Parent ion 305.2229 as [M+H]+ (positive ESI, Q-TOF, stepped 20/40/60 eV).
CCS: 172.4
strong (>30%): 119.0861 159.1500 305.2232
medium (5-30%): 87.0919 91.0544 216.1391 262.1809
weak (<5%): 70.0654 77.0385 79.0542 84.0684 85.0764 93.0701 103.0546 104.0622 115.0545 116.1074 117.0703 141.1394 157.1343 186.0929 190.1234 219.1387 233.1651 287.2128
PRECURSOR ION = C18H29N2O2+
FORMULA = C18H28N2O2
RDBE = 6
GROUPS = amide; alcohol; tertiary amine; benzene ring; piperazine
SMILES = CCC(CO)N1CCN(C(=O)Cc2cc(C)ccc2C)CC1
